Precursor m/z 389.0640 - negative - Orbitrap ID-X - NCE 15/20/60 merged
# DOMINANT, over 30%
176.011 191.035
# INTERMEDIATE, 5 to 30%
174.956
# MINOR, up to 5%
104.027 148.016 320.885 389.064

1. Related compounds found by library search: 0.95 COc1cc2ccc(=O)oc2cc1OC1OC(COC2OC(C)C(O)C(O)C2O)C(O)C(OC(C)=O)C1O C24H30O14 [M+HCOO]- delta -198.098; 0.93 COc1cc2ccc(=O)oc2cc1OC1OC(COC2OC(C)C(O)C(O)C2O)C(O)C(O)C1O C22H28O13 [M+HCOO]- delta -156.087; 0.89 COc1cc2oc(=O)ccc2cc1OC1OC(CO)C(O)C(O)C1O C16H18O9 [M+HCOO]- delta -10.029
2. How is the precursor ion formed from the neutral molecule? [M+Cl]-
3. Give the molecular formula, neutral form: C16H18O9
4. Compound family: Coumarin glycosides
5. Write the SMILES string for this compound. COc1cc2ccc(=O)oc2cc1OC1OC(CO)C(O)C(O)C1O
6. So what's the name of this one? Scopolin
